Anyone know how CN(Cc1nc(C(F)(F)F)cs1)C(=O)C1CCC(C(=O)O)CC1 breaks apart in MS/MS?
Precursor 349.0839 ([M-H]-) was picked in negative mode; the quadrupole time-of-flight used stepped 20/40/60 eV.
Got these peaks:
strong (>30%): 309.072 349.080
medium (5-30%): 81.975 106.977 107.050 151.981 210.026 218.054 289.071 291.063 309.064 334.063
weak (<5%): 248.042
CCS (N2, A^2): 186.3
